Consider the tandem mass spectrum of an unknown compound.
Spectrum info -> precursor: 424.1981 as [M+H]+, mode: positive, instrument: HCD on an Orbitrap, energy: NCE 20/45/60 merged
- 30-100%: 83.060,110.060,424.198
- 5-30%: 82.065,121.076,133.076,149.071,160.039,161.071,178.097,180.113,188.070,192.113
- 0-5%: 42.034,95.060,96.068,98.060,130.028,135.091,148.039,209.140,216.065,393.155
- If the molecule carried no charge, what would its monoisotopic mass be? 423.1907
- Parent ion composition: C22H26N5O4+
- Assign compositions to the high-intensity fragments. 178.097 C9H12N3O+, 149.071 C8H9N2O+, 110.060 C6H8NO+, 83.060 C4H7N2+, 82.065 C5H8N+
- What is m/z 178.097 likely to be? C9H12N3O+
- Which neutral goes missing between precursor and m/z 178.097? C13H14N2O3
- Top-ranked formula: C22H25N5O4
- What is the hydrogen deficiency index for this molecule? 13
- Identify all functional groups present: amide, lactam, imide, benzene ring, imidazole
- Structure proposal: CN1C(=O)CC(CNC(=O)CCCN2C(=O)c3ccccc3C2=O)C1c1nccn1C
